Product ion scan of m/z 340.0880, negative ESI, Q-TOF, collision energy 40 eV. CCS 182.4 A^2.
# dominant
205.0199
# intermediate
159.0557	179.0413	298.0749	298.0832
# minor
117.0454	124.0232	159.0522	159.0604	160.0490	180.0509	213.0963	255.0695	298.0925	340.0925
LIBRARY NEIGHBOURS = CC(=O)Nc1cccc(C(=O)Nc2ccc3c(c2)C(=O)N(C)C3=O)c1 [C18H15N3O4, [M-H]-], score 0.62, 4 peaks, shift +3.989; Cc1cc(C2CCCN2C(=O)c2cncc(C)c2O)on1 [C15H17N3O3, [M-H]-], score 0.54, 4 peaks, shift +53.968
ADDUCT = [M-H]-
NEUTRAL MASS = 341.0946
CANDIDATE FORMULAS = C11H18F2N3O5P (+0.2 ppm), C16H15N5O2S (+1.8 ppm), C18H16ClN3O2 (+6.4 ppm); 81 CHNOPSFCl formulas within 10 ppm
FORMULA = C16H15N5O2S
GROUPS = amide; benzene ring; thiophene
SMILES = CC(=O)Nc1cccc(C(=O)Nc2nnc(-c3sccc3C)[nH]2)c1
